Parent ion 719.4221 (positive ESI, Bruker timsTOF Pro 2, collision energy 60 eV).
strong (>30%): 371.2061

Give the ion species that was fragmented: [2M+Na]+. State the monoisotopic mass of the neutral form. 348.2161. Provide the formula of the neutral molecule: C18H28N4O3.
